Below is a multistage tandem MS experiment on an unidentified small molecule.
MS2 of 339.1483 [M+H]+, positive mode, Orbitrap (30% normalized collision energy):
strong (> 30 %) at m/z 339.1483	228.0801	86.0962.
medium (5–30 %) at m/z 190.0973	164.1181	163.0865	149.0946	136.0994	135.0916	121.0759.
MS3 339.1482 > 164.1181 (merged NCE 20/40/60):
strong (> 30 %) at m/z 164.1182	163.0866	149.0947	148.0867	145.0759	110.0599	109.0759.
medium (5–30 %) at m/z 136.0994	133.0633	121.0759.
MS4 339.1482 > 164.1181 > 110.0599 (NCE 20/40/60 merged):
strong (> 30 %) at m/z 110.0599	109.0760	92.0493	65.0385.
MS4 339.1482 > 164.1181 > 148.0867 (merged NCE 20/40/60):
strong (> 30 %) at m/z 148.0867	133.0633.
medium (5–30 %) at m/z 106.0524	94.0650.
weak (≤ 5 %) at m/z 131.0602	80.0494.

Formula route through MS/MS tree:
C15H23N4O3S+ -(C6H9NO3S)-> C9H14N3+ -(CH4)-> C8H10N3+
Which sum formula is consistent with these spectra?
C15H22N4O3S
Canonical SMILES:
Cc1cc2c(cc1NC(=O)NC1CCCC1)N(C)S(=O)(=O)N2C
